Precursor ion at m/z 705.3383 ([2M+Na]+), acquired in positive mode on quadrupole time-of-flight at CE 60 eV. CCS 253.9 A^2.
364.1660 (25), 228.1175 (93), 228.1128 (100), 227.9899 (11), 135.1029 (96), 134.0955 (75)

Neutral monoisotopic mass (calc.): 341.1739. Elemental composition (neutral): C19H23N3O3. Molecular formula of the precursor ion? C38H46N6NaO6+. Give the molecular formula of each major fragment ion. 228.1128 C13H14N3O+; 134.0955 C9H12N+. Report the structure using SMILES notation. CC(CNC(=O)c1ccnn1C1CCCC1)(C(=O)O)c1ccccc1.
